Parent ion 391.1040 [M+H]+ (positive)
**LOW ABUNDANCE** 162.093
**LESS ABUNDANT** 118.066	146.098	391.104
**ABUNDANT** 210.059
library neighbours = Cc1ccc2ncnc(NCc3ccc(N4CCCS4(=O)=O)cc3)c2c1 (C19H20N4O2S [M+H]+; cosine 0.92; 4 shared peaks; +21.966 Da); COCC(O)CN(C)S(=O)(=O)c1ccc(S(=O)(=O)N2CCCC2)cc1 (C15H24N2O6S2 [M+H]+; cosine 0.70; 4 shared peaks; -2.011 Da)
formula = C18H16F2N4O2S
precursor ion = C18H17F2N4O2S+
fragments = 210.059 C10H12NO2S+
rdbe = 12
groups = aniline nitrogen; sulfonamide; benzene ring; pyrimidine; aryl fluoride
smiles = O=S1(=O)CCCN1c1ccc(CNc2ncnc3cc(F)c(F)cc23)cc1
instrument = Bruker timsTOF Pro 2
collision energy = 20/40/60 eV combined
ccs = 191.5
